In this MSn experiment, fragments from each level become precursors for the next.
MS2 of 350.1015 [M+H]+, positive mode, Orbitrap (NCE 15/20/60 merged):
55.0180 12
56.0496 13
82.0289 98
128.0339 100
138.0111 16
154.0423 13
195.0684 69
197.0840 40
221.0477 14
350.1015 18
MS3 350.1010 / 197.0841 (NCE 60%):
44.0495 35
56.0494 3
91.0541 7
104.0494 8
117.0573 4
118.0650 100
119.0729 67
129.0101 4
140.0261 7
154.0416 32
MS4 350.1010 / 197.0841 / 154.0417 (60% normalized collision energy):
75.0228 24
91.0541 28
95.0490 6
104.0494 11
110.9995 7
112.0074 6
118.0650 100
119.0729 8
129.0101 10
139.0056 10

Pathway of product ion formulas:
C15H17ClN5O3+, minus C5H3N3O3 gives C10H14ClN2+, minus C2H5N gives C8H9ClN+
FORMULA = C15H16ClN5O3
SMILES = C(C(=O)O)n1cc(C(=O)N2CCN(c3cccc(Cl)c3)CC2)nn1
